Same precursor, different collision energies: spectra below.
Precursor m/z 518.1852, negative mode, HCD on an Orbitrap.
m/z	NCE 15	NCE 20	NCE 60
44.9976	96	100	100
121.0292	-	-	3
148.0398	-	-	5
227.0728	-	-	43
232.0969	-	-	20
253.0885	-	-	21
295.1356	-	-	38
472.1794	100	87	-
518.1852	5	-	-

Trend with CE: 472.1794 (C26H23FN5O3-) dominant early, 44.9976 (CHO2-) dominant late.
{"adduct": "[M+HCOO]-", "fragments": "472.1794 C26H23FN5O3-; 232.0969 C13H14NO3-; 44.9976 CHO2-", "formula": "C26H24FN5O3", "name": "N-[(2H-1,3-BENZODIOXOL-5-YL)METHYL]-1-[2-(4-FLUOROPHENYL)PYRAZOLO[1,5-A]PYRAZIN-4-YL]PIPERIDINE-3-CARBOXAMIDE", "smiles": "O=C(NCc1ccc2c(c1)OCO2)C1CCCN(c2nccn3nc(-c4ccc(F)cc4)cc23)C1"}
